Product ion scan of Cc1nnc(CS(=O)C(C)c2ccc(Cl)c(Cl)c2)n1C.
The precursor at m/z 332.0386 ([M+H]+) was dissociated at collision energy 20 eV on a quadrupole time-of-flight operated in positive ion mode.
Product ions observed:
111.0791 471
159.0466 137 C5H9N3OS+
160.0544 999 C5H10N3OS+
CCS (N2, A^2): 160.9
